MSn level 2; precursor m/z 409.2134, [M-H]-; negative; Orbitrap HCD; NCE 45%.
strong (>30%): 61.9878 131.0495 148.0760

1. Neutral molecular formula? C24H30N2O4
2. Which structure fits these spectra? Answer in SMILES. C(=O)(NCC1(c2ccc(OCC)cc2)CCOCC1)NC1CCc2c(O)cccc21
